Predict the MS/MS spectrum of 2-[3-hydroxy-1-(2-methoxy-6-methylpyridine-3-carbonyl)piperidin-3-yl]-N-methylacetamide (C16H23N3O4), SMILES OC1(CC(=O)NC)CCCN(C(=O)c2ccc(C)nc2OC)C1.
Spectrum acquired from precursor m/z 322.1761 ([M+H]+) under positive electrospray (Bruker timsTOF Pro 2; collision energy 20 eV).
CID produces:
S above 30% of base peak at m/z 150.0557 [C8H8NO2+] 155.1187 [C8H15N2O+].
M 5-30% at m/z 304.1663 [C16H22N3O3+] 322.1764 [C16H24N3O4+].
W below 5% at m/z 82.0648 [C5H8N+] 96.0810 [C6H10N+] 138.0919 [C8H12NO+] 272.1399 [C15H18N3O2+] 273.1238 [C15H17N2O3+].
CCS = 174.4
